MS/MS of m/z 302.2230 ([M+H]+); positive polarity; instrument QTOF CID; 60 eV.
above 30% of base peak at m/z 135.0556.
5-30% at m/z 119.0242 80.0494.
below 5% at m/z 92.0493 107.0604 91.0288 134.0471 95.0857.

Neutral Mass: 301.2154
Formula: C18H27N3O
Fragments: 135.0556 C7H7N2O+; 119.0242 C6H3N2O+; 107.0604 C6H7N2+; 92.0493 C6H6N+; 80.0494 C5H6N+
Name: 5-methyl-N-(6-methylpyridin-3-yl)-2-azaspiro[5.5]undecane-2-carboxamide
Smiles: c1nc(C)ccc1NC(=O)N1CCC(C)C2(CCCCC2)C1
